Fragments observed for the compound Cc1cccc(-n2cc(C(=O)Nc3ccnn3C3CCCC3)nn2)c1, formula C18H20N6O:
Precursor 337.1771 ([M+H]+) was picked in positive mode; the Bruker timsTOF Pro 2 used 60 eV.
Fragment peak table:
175.087 80
169.076 109
158.060 84
157.076 64
145.076 91
130.065 999
120.081 649
118.065 115
117.057 132
110.035 199
107.073 922
106.065 390
103.055 329
96.056 90
94.040 195
93.070 80
91.055 398
84.056 65
83.048 134
77.039 215
CCS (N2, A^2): 189.7
